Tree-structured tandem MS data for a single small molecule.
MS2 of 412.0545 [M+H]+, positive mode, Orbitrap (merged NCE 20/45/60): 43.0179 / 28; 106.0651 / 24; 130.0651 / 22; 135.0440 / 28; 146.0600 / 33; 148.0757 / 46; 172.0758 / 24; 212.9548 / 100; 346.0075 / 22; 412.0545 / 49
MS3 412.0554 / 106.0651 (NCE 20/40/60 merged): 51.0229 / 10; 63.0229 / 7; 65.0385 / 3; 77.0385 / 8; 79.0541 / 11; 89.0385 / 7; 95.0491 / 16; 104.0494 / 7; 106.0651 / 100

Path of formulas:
C21H19BrNO3+, minus C14H11BrO3 gives C7H8N+
Best-fit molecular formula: C21H18BrNO3
What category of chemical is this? Organoheterocyclic compounds > Quinolines and derivatives > Hydroquinolines
Write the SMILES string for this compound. CC(=O)c1ccc2c(c1)C1C=CCC1C(c1cc3c(cc1Br)OCO3)N2
What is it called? GPR30 Agonist, G-1
